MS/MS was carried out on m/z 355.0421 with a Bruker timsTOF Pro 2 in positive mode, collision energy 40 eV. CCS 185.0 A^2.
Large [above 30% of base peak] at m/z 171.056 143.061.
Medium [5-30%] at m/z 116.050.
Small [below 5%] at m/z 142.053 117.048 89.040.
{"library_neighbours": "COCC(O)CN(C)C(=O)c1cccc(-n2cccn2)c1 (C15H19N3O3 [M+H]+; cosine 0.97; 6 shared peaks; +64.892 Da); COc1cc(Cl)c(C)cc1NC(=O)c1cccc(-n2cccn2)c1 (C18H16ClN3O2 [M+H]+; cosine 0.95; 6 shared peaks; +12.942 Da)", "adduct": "[M+H]+", "formula": "C17H11ClN4OS", "fragments": "171.056 C10H7N2O+; 143.061 C9H7N2+", "groups": "amide; benzene ring; pyrazole; thiazole; aryl chloride", "smiles": "O=C(Nc1nc2ccc(Cl)cc2s1)c1cccc(-n2cccn2)c1", "name": "N-(6-chloro-1,3-benzothiazol-2-yl)-3-(1H-pyrazol-1-yl)benzamide"}
